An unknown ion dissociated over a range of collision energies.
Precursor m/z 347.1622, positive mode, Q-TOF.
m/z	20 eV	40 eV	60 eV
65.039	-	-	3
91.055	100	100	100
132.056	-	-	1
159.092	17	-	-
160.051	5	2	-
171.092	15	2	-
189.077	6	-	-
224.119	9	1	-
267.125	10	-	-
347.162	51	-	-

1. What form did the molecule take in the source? [M+H]+
2. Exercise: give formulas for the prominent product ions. 171.092 C11H11N2+, 159.092 C10H11N2+, 91.055 C7H7+
3. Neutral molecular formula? C19H18N6O
4. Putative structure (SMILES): Cn1ncc2cc(C(=O)NCc3cnn(Cc4ccccc4)c3)cnc21
